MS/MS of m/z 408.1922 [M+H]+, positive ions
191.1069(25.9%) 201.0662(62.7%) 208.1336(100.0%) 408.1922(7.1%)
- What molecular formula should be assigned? C23H25N3O4
- Assigned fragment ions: 208.1336 C12H18NO2+, 201.0662 C11H9N2O2+, 191.1069 C12H15O2+
- Which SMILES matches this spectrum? COc1ccc(C2CCCN2C(=O)CCc2nc(=O)c3ccccc3[nH]2)cc1OC
- MS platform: Orbitrap ID-X
- Energy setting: 20% (normalized)
